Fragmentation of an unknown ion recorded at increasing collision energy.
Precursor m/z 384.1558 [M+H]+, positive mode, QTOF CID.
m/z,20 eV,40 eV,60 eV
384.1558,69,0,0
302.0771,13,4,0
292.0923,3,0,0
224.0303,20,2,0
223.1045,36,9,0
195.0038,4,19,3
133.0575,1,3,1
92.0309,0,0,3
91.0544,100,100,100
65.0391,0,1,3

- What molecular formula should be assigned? C18H23F2N3O2S
- Give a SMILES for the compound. O=S(=O)(c1cnn(CC(F)F)c1)N(Cc1ccccc1)C1CCCCC1
